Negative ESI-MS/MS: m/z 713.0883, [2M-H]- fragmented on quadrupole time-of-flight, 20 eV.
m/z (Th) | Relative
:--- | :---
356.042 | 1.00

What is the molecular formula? C15H13F2NO5S.
